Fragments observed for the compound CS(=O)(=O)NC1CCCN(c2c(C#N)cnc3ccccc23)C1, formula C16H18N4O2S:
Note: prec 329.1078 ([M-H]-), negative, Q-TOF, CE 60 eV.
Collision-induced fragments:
63.961	11	O2S-
78.973	97	HNO2S-
93.997	100	CH4NO2S-
153.043	3
166.042	6	C10H4N3-
167.062	19	C11H7N2-
168.056	100	C10H6N3-
CCS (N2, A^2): 173.8
